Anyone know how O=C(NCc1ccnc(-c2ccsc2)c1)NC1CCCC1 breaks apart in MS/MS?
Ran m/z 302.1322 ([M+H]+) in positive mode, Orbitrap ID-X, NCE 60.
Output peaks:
peak_mz=62.0183 relInt=5, peak_mz=162.0371 relInt=5, peak_mz=174.0370 relInt=2, peak_mz=175.0451 relInt=23, peak_mz=189.0480 relInt=4, peak_mz=217.0430 relInt=100
